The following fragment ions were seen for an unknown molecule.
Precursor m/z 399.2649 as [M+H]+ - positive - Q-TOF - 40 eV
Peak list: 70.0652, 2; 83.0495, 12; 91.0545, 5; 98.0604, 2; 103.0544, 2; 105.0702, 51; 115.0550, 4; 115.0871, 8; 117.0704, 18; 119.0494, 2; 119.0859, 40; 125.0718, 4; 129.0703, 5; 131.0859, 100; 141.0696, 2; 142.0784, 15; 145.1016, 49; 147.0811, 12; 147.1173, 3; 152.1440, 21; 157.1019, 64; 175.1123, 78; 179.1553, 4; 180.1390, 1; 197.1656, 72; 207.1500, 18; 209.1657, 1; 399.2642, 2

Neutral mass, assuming [M+H]+: 399.2649 - 1.0073 = 398.2576 Da.
45 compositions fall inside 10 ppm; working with C24H34N2O3 (+1.7 ppm; RDBE 9).
Top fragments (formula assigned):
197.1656 C11H21N2O+, loss of C13H14O2
175.1123 C12H15O+, loss of C12H20N2O2
157.1019 C12H13+, loss of C12H22N2O3
145.1016 C11H13+, loss of C13H22N2O3
131.0859 C10H11+, loss of C14H24N2O3
119.0859 C9H11+, loss of C15H24N2O3
105.0702 C8H9+, loss of C16H26N2O3
Structural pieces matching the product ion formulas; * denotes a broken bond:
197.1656 *NC1CCCN(C2CCCCC2)C1=O
175.1123 *C1(c2ccccc2C)CCOCC1
Our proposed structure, c1cccc(C2(C(=O)NC3CCCN(C4CCCCC4)C3=O)CCOCC2)c1C, matches the formula C24H34N2O3.
